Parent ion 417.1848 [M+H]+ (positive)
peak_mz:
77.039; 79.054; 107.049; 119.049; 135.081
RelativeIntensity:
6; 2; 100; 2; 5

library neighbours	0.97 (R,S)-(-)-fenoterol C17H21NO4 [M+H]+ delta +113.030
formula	C22H28N2O4S
precursor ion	C22H29N2O4S+
diagnostic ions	107.049 = hydroxybenzyl; 77.039 = phenyl
smiles	CCOc1ccc(CN(C)C(=O)c2cc(S(=O)(=O)N3CCCC3)ccc2C)cc1
instrument	Bruker timsTOF Pro 2
collision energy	60 eV
ccs	204.8
